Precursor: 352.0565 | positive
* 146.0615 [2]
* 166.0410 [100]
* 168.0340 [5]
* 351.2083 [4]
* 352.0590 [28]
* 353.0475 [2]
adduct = [M+Na]+
formula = C13H16FN3O2S2
fragments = 166.0410 C5H9N3NaS+
smiles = CC(c1ccccc1F)S(=O)(=O)Cc1nsc(N(C)C)n1
instrument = Bruker timsTOF Pro 2
collision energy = 20 eV
ccs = 177.8
